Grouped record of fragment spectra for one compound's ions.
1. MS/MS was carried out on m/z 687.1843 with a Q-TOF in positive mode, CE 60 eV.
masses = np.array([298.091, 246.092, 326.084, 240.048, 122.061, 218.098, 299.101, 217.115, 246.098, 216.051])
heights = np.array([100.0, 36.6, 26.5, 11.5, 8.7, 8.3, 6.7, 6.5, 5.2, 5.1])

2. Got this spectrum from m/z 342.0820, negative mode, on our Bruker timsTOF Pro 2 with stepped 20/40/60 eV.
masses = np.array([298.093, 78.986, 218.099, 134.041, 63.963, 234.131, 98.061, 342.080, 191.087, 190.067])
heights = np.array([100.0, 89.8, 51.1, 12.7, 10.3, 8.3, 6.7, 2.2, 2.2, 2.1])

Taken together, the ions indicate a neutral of 343.0885 from 687.1843 as [2M+H]+; 343.0893 from 342.0820 as [M-H]-.
Q: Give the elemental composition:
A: C15H18FNO5S
Q: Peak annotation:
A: from the [M-H]- precursor, 298.093 C14H17FNO3S-, 218.099 C13H13FNO-, 134.041 C8H5FN-, 78.986 CH3O2S-, 63.963 O2S-
Q: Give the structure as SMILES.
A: CS(=O)(=O)Cc1ccc(F)cc1CNC(=O)C1(C(=O)O)CCC1
